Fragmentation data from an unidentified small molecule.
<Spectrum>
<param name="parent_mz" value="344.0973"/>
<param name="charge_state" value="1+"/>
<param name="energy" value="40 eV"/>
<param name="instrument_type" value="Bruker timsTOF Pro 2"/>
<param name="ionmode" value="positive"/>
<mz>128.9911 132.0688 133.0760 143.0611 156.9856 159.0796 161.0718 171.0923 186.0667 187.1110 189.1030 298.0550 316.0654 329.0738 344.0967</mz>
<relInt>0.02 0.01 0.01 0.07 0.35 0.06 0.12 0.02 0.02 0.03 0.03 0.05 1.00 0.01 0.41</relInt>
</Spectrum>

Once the [M+H]+ adduct is accounted for, M = 344.0973 - 1.0073 = 343.0900 Da.
Accurate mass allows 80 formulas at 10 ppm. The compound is C18H15ClFN3O (+3.7 ppm, 12 rings plus double bonds).
Peak-by-peak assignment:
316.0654 C16H12ClFN3O+, loss of ethylene (C2H4)
298.0550 C16H10ClFN3+, loss of C2H6O
156.9856 C7H3ClFO+, loss of C11H13N3
Likely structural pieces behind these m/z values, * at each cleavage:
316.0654 *n1ccnc1-c1cccc(NC(=O)c2cccc(Cl)c2F)c1
156.9856 *C(=O)c1cccc(Cl)c1F
Structure: CCn1ccnc1-c1cccc(NC(=O)c2cccc(Cl)c2F)c1 (C18H15ClFN3O).
